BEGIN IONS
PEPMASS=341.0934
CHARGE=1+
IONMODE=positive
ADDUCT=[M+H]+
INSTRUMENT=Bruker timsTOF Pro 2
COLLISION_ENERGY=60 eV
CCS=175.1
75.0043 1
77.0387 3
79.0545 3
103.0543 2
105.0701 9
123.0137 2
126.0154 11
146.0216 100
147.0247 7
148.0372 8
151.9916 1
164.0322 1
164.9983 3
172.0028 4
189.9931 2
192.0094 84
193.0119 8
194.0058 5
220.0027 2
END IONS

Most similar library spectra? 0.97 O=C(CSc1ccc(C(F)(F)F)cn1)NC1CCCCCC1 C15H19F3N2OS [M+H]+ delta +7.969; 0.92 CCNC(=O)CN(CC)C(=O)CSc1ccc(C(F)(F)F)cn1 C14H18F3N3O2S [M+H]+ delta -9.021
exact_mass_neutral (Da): 340.0857
Which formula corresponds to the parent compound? C16H15F3N2OS
Predicted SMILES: O=C(CSc1ccc(C(F)(F)F)cn1)NCCc1ccccc1
Putative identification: N-(2-phenylethyl)-2-{[5-(trifluoromethyl)pyridin-2-yl]sulfanyl}acetamide
